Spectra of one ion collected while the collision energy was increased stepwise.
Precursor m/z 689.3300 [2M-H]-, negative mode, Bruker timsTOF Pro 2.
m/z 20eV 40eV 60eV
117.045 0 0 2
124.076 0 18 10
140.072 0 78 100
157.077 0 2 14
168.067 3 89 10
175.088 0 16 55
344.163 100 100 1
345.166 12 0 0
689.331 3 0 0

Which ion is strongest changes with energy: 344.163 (C18H22N3O4-) at the low end, 140.072 (C7H10NO2-) at the high end.
fragments	344.163 C18H22N3O4-; 175.088 C10H11N2O-; 168.067 C8H10NO3-; 157.077 C10H9N2-; 140.072 C7H10NO2-; 124.076 C7H10NO-
formula	C18H23N3O4
smiles	N1(C(=O)CN2CCCC(C(=O)O)C2)c2ccccc2NC(=O)C1(C)C
